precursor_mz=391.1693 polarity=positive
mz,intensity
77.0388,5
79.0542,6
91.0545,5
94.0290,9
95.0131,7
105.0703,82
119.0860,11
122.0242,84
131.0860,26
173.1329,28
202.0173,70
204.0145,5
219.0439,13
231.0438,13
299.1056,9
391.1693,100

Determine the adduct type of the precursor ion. [M+H]+. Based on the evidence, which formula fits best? C20H26N2O4S. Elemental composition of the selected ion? C20H27N2O4S+. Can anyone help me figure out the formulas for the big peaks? 202.0173 C7H8NO4S+; 122.0242 C6H4NO2+; 105.0703 C8H9+. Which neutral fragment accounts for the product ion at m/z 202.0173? C13H19N. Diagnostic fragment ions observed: 91.0545 = benzyl/tropylium; 77.0388 = phenyl. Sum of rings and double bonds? 9. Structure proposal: O=S(C)(=O)NCc1ccc(C(=O)N2CCCC(C)C2c2ccc(C)cc2)o1. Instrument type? Bruker timsTOF Pro 2. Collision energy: 20/40/60 eV combined. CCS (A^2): 193.9.
